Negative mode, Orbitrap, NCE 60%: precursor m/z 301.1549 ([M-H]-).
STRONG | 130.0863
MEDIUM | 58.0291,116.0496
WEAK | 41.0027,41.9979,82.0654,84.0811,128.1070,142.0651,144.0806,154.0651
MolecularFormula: C17H22N2O3
Canonical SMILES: c1[nH]c2ccccc2c1CCC(=O)NC(CCCC)C(=O)O
